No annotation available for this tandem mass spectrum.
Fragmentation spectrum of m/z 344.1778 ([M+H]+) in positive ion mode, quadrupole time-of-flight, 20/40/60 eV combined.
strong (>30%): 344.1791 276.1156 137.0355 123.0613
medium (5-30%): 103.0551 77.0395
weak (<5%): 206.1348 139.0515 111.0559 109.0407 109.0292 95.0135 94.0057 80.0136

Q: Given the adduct [M+H]+, what is the neutral mass? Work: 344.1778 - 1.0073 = 343.1705 Da.
Candidates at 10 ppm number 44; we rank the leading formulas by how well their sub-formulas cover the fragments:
C19H22FN3O2 +2.7 ppm, 100%
C14H23ClFN7 +5.2 ppm, 100%
C12H19F2N9O +7.2 ppm, 100%
C14H25N5O3S +7.9 ppm, 100%
Fragments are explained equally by C19H22FN3O2 and C14H23ClFN7; identified formula C19H22FN3O2 (+2.7 ppm, RDBE 10).
Formulas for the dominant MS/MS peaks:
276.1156 C14H15FN3O2+, loss of C5H8
137.0355 C6H5N2O2+, loss of C13H18FN
123.0613 C8H8F+, loss of C11H15N3O2
Each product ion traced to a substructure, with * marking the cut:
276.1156 *N(CCc1ccc(F)cc1)C(=O)c1ccc(=O)n(C)n1
137.0355 *C(=O)c1ccc(=O)n(C)n1
123.0613 *CCc1ccc(F)cc1
Everything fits N-cyclopentyl-N-[2-(4-fluorophenyl)ethyl]-1-methyl-6-oxo-1,6-dihydropyridazine-3-carboxamide, C19H22FN3O2, SMILES Cn1nc(C(=O)N(CCc2ccc(F)cc2)C2CCCC2)ccc1=O.
